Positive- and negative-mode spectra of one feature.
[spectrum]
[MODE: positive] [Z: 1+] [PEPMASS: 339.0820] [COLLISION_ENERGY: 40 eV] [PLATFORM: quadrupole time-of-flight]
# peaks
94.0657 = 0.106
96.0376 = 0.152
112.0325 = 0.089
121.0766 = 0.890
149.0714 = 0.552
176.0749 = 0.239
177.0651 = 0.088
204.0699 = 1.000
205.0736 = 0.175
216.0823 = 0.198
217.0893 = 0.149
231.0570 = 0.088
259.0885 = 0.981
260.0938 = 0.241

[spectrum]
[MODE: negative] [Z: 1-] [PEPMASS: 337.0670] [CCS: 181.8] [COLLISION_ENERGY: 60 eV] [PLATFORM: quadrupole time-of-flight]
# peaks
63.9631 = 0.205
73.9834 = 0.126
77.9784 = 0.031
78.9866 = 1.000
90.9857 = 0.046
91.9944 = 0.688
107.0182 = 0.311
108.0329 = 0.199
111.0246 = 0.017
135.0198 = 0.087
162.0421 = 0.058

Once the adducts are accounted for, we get 338.0747 from 339.0820 as [M+H]+, 338.0743 from 337.0670 as [M-H]-.
{"formula": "C15H15FN2O4S", "fragments": "from the [M+H]+ precursor, 259.0885 C14H12FN2O2+; 149.0714 C8H9N2O+; 121.0766 C7H9N2+; 112.0325 C6H5FO+; 96.0376 C6H5F+", "smiles": "CC(C(=O)Nc1ccc(Oc2ccc(F)cc2)nc1)S(C)(=O)=O"}
